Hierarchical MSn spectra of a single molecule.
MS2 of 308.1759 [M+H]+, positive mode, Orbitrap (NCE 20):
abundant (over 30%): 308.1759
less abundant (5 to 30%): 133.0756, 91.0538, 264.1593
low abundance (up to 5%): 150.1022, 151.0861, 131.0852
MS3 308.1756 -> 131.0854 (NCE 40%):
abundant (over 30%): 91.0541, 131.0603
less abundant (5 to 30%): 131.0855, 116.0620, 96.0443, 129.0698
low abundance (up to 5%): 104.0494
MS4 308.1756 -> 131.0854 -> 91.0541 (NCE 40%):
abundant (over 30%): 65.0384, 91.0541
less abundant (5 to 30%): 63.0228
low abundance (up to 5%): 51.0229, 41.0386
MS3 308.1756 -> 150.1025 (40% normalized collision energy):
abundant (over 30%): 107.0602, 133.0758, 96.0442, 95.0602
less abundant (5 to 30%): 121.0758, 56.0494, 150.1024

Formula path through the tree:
C19H22N3O+ -(C9H11N3O)-> C10H11+ -(C3H4)-> C7H7+
C19H22N3O+ -(C11H10O)-> C8H12N3+
formula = C19H21N3O
name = N-[1-(pyridin-2-yl)azetidin-3-yl]-1,2,3,4-tetrahydronaphthalene-1-carboxamide
smiles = O=C(NC1CN(c2ccccn2)C1)C1CCCc2ccccc21
